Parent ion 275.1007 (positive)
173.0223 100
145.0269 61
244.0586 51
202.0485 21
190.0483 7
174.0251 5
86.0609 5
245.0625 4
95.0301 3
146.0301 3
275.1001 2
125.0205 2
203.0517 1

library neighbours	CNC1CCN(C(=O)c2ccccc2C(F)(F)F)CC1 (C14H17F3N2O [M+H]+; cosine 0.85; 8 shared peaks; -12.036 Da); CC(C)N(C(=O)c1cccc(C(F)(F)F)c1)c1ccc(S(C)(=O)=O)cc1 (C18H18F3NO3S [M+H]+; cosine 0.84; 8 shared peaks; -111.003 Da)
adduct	[M+H]+
neutral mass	274.0929
formula	C12H13F3N2O2
precursor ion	C12H14F3N2O2+
smiles	O=C(NCCC(=O)NC)c1ccc(C(F)(F)F)cc1
instrument	Bruker timsTOF Pro 2
collision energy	stepped 20/40/60 eV
ccs	159.0
